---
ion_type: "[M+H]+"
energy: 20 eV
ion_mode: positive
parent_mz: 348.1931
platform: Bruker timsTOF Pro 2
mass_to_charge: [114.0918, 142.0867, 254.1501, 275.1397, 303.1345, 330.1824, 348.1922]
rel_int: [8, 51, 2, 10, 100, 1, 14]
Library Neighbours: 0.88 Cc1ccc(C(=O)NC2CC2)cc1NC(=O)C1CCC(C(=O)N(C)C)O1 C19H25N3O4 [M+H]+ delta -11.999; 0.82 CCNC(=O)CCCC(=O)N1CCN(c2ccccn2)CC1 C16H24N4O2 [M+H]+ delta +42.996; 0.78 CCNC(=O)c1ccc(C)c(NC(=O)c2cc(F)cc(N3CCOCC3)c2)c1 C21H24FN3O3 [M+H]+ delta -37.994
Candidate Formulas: C11H22F5N7 (+0.4 ppm), C13H28F3N3O2S (+1.1 ppm), C18H25N3O4 (+3.8 ppm), C10H24F3N7O3 (-9.9 ppm); 36 CHNOPSFCl formulas within 10 ppm
Formula: C18H25N3O4
Precursor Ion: C18H26N3O4+
Smiles: CCNC(=O)CCCC(=O)N1CCN(C(=O)Oc2ccccc2)CC1
